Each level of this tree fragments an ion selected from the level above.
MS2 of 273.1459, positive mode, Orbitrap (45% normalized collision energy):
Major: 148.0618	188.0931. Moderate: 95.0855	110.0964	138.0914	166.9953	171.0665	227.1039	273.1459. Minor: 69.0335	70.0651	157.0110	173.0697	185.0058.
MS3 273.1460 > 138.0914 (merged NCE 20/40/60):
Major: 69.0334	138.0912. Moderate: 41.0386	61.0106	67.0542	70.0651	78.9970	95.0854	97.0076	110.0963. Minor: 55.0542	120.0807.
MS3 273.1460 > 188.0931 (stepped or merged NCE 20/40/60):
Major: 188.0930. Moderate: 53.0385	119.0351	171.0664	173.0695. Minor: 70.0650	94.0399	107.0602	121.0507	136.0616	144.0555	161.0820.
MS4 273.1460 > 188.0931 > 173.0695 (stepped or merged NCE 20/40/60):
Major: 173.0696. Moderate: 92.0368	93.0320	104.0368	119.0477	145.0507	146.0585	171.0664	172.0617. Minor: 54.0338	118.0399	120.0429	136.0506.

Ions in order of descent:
C13H17N6O+ -(C5H5N5)-> C8H12NO+
C13H17N6O+ -(C4H7NO)-> C9H10N5+ -(CH3)-> C8H7N5+
{"adduct": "[M+H]+", "formula": "C13H16N6O", "smiles": "O=C1CCCN1C1CCN(c2ncnc3nc[nH]c23)C1"}
